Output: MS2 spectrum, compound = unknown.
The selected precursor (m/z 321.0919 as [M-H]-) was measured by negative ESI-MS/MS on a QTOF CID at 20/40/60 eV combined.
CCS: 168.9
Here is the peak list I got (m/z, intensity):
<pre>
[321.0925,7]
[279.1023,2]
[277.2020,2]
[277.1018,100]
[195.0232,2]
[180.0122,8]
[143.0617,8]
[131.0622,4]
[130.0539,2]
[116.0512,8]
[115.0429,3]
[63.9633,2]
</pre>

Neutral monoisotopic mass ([M-H]-): 321.0919 + 1.0073 = 322.0992 Da
Accurate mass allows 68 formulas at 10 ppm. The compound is C15H18N2O4S (+1.4 ppm, 8 rings plus double bonds).
MS2 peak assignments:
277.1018 C14H17N2O2S-, loss of carbon dioxide (CO2)
180.0122 C8H6NO2S-, loss of C7H11NO2
116.0512 C8H6N-, loss of C7H11NO4S
115.0429 C8H5N-, loss of C7H12NO4S
Fragments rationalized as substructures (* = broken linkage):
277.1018 *CC1CCCCN1S(=O)(=O)c1cccc(CC#N)c1
180.0122 *S(=O)(=O)c1cccc(CC#N)c1
116.0512 *c1cccc(CC#N)c1
115.0429 *c1cccc(CC#N)c1
Solution: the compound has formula C15H18N2O4S and SMILES N#CCc1cccc(S(=O)(=O)N2CCCCC2CC(=O)O)c1.
